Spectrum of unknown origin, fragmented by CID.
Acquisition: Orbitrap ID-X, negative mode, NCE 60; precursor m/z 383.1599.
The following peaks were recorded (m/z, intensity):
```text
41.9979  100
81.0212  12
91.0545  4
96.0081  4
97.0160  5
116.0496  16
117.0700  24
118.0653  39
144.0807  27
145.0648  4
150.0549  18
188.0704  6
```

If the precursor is [M-H]-, then M = 383.1599 + 1.0073 = 384.1672 Da.
Of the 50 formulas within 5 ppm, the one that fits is C21H24N2O5 (-3.5 ppm, RDBE 11).
Assign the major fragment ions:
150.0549 C8H8NO2-, loss of C13H15NO3
144.0807 C10H10N-, loss of C11H13NO5
118.0653 C8H8N-, loss of C13H15NO5
117.0700 C9H9-, loss of C12H14N2O5
116.0496 C8H6N-, loss of C13H17NO5
81.0212 C4H3NO-, loss of C17H20NO4
41.9979 CNO-, loss of C20H23NO4; cyanate
Each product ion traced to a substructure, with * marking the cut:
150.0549 *NC(=O)c1cccc(OC)c1
118.0653 *NC(*)Cc1ccccc1
116.0496 *NC(*)Cc1ccccc1
Best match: COC(=O)C(Cc1ccccc1)NC(=O)CCNC(=O)c1cccc(OC)c1 [C21H24N2O5]
